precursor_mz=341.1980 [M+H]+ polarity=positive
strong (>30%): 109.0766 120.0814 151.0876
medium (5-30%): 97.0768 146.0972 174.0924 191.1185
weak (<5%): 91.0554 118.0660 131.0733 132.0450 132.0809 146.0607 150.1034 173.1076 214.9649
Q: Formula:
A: C19H24N4O2
Q: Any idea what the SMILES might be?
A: Cc1ccc(N2CCC(NC(=O)CCc3cnn(C)c3C)C2=O)cc1
Q: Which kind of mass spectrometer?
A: Bruker timsTOF Pro 2
Q: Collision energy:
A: 40 eV
Q: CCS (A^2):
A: 173.6
